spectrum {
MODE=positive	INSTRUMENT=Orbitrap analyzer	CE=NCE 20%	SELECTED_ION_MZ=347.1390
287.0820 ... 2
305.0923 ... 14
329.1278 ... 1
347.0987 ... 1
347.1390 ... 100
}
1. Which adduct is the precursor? [M+H]+
2. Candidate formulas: C14H23F4O3P (-1.1 ppm), C17H22F3O2P (+2.2 ppm), C16H19ClN6O (+2.4 ppm), C11H24F2N4O2S2 (+2.5 ppm); 39 CHNOPSFCl formulas within 5 ppm
3. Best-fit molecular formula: C16H19ClN6O
4. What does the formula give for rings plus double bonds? 10
5. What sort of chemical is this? Organoheterocyclic compounds > Imidazopyrimidines > Purines and purine derivatives
6. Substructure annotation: alcohol, aniline nitrogen, benzene ring, imidazole, pyrimidine, aryl chloride
7. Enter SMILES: CC(C)n1cnc2c(Nc3cccc(Cl)c3)nc(NCCO)nc21
